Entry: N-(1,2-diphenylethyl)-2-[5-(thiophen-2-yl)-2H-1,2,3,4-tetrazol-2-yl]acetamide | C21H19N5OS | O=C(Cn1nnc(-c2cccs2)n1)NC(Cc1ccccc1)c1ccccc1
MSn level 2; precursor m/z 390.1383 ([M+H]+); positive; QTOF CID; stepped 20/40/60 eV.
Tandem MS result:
  Peak m/z  rel. int.
=====================
   181.102       1.00
   166.078       0.34
   103.055       0.28
   165.071       0.18
   179.086       0.08
   390.138       0.08
   193.101       0.07
   115.055       0.06
   178.078       0.06
   182.039       0.05
   210.045       0.05
   153.070       0.04
